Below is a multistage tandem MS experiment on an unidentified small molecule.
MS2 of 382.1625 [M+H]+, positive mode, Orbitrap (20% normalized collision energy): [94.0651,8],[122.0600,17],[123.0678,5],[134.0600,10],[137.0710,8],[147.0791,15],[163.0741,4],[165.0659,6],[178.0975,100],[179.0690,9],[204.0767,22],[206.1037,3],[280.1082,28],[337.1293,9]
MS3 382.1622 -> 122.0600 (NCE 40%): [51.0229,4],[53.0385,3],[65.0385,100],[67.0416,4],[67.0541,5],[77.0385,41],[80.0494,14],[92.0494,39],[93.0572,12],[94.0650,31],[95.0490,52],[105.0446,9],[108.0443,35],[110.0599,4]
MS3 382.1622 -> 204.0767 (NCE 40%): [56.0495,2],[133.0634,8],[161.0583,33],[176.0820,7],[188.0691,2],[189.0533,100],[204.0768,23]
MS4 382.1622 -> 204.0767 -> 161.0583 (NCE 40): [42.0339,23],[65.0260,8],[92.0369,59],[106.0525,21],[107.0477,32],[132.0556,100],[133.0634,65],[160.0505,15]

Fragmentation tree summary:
C18H20N7O3+ -(C11H12N6O2)-> C7H8NO+
- What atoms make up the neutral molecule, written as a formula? C18H19N7O3
- What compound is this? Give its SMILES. c1(-n2nnnc2C)cc(NC(=O)NCc2cccc(C(N)=O)c2)ccc1OC
